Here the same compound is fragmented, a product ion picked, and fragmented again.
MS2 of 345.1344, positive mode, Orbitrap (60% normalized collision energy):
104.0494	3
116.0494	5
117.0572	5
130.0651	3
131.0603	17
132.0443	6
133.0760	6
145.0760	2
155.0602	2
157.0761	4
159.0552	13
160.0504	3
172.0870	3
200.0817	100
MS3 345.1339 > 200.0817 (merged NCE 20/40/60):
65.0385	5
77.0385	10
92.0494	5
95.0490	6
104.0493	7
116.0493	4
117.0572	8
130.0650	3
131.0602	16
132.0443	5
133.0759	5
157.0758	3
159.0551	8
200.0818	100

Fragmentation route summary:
C20H17N4O2+ -(C9H7NO)-> C11H10N3O+
ADDUCT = [M+H]+
FORMULA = C20H16N4O2
SMILES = c1c(C)nn(-c2ccccc2)c1NC(=O)c1cc(-c2ccccc2)on1
